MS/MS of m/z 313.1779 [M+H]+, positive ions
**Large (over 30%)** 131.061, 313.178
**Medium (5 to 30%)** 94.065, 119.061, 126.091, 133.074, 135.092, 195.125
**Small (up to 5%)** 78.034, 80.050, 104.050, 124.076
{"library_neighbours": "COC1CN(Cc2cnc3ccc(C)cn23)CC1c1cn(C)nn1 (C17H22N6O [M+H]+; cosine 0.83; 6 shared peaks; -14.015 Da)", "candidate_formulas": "C16H20N6O (+2.4 ppm), C14H25N4O2P (-2.8 ppm), C16H28N2S2 (+3.9 ppm), C10H22F2N6O3 (-4.9 ppm), C13H30ClN2O2P (-8.7 ppm); 31 CHNOPSFCl formulas within 10 ppm", "formula": "C16H20N6O", "fragments": "131.061 C8H7N2+; 119.061 C7H7N2+; 94.065 C6H8N+", "smiles": "COC1CN(Cc2cccc3nccn23)CC1c1cn(C)nn1", "instrument": "Bruker timsTOF Pro 2", "collision_energy": "20/40/60 eV combined", "ccs": "172.1"}
